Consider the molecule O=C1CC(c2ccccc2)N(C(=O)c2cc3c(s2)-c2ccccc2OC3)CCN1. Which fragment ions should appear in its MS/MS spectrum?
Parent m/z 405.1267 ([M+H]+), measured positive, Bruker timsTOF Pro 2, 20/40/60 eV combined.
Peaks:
  103.055 / 29 [C8H7+]
  131.049 / 61 [C9H7O+]
  143.049 / 22 [C10H7O+]
  173.108 / 17 [C11H13N2+]
  187.022 / 29 [C11H7OS+]
  215.017 / 100 [C12H7O2S+]
  217.097 / 11 [C12H13N2O2+]
  257.075 / 10 [C14H13N2OS+]
